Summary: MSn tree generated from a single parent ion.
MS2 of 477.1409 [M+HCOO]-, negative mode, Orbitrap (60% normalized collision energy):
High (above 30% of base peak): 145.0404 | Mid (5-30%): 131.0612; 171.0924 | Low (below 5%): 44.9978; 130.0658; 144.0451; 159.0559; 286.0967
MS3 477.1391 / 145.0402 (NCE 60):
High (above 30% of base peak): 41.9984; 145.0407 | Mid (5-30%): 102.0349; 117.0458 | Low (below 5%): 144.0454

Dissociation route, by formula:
C24H21N4O7-, minus C16H16N2O6 gives C8H5N2O-
Formula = C23H20N4O5
Smiles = CC1(C)C(=O)N2c3ccccc3C3(CC(n4cnc5ccccc5c4=O)C(=O)O3)C2N1O
Name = Tryptoquivaline G
